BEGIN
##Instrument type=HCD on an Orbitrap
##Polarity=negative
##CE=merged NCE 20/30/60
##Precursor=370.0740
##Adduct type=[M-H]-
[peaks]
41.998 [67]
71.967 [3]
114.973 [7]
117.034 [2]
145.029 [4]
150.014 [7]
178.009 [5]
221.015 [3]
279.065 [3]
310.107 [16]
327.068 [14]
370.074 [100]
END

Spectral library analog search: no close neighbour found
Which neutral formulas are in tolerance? C15H11ClFN9 (+0.8 ppm), C12H20ClF2N5S2 (-1.1 ppm), C19H17NO5S (-4.0 ppm), C10H19FN5O5PS (-4.3 ppm); 67 CHNOPSFCl formulas within 5 ppm
What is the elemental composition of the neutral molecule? C19H17NO5S
Interpreted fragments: 327.068 C18H15O4S-; 310.107 C18H16NO4-; 150.014 C8H6OS-; 114.973 C3HNO2S-; 41.998 CNO-
From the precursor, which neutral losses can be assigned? CHNO (isocyanic acid) to 327.068
Propose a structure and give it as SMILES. COc1cccc(C(=O)COc2ccc(CC3SC(=O)NC3=O)cc2)c1
